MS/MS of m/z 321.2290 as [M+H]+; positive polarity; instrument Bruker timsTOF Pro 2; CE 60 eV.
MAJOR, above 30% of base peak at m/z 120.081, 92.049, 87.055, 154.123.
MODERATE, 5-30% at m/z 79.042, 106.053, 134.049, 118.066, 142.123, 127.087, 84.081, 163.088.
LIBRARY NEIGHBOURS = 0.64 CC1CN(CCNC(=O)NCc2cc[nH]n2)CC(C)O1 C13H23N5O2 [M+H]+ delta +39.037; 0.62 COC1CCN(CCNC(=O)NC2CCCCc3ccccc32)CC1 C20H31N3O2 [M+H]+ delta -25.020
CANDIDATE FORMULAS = C17H28N4O2 (+1.6 ppm), C14H29FN4O3 (-2.0 ppm), C15H33N2O3P (-3.6 ppm), C16H32O6 (+5.7 ppm), C17H33FO2S (+10.0 ppm); 14 CHNOPSFCl formulas within 10 ppm
FORMULA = C17H28N4O2
SMILES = CCC(NC(=O)NCCN1CC(C)OC(C)C1)c1ccncc1
